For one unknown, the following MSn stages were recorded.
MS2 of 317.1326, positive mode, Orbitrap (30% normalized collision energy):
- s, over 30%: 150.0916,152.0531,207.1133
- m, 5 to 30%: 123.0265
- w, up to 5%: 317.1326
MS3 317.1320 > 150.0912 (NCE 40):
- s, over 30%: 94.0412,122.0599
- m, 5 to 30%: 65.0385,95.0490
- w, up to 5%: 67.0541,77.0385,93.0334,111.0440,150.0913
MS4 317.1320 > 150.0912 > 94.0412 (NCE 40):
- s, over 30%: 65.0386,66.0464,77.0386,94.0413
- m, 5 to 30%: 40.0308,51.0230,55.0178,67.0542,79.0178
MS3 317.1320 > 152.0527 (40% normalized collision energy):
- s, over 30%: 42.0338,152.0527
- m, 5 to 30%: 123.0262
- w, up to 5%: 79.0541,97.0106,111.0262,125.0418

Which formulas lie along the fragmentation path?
C17H21N2O2S+ -(C8H9NOS)-> C9H12NO+ -(C3H6N)-> C6H6O+
C17H21N2O2S+ -(C9H11NO2)-> C8H10NS+
{"adduct": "[M+H]+", "formula": "C17H20N2O2S", "smiles": "CCOc1ccc(NC(=O)CN2CCc3sccc3C2)cc1"}
